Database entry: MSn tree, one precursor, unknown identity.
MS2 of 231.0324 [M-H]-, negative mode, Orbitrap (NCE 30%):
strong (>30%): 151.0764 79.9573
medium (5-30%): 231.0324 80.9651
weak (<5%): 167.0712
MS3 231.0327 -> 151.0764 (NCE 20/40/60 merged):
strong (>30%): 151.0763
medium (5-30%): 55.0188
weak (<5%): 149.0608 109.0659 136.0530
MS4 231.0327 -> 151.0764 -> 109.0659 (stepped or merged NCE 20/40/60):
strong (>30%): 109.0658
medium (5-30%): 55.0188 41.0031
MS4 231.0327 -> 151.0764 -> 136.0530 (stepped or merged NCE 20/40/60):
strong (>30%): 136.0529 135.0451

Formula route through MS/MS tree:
C9H11O5S- -(O3S)-> C9H11O2- -(C2H2O)-> C7H9O-
C9H11O5S- -(O3S)-> C9H11O2- -(CH3)-> C8H8O2-
formula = C9H12O5S
smiles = Cc1cc(OS(=O)(=O)O)c(C)c(O)c1C
